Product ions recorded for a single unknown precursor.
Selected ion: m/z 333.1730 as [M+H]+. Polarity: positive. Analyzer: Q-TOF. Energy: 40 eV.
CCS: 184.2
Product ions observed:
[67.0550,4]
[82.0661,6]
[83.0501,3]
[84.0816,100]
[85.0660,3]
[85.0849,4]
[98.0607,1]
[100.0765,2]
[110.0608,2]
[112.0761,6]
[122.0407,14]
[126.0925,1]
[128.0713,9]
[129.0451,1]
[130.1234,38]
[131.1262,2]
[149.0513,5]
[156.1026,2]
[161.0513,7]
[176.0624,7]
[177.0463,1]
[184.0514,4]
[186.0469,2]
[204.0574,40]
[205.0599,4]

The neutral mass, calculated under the [M+H]+ assumption, is 333.1730 - 1.0073 = 332.1657 Da.
Of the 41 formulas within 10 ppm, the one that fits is C17H21FN4O2 (+2.6 ppm, RDBE 9).
Major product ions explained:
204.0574 C10H7FN3O+, loss of C7H15NO
176.0624 C9H7FN3+, loss of C8H15NO2
130.1234 C7H16NO+, loss of C10H6FN3O
128.0713 C6H10NO2+, loss of C11H12FN3
84.0816 C5H10N+, loss of C12H12FN3O2
Fragment-to-structure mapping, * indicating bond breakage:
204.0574 *C(=O)Nc1cnn(-c2ccccc2F)c1
176.0624 *Nc1cnn(-c2ccccc2F)c1
130.1234 *N1CCC(COCC)C1
128.0713 *OCC1CCN(C(*)=O)C1
Formula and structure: C17H21FN4O2; CCOCC1CCN(C(=O)Nc2cnn(-c3ccccc3F)c2)C1
